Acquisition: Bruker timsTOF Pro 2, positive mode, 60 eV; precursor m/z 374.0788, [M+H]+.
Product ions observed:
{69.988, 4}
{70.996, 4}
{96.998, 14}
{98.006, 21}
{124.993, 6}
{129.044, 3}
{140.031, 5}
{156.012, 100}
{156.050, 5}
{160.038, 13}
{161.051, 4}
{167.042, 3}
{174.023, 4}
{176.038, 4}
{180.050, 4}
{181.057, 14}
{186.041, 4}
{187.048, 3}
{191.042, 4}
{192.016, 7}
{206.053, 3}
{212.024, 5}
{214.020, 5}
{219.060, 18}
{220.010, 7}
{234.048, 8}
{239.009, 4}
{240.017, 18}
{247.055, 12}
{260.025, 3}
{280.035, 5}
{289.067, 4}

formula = C15H14F3N3O3S
groups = amide, methoxy, benzene ring, thiazole, trifluoromethyl
smiles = COCc1nc(C(=O)Nc2ccc(NC(C)=O)cc2C(F)(F)F)cs1
